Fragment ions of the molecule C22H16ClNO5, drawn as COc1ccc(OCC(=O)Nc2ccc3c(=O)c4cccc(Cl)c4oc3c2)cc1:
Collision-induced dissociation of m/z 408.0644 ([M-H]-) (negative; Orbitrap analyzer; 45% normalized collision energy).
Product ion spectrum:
>30%:
108.0210 284.0113 [C15H7ClNO3-] 335.0349
5-30%:
123.0444 [C7H7O2-] 145.0510 229.0051 [C13H6ClO2-] 244.0163 [C13H7ClNO2-] 245.0003 350.0585 [C20H13ClNO3-]
<5%:
201.0578 238.0520 247.0161 408.0669
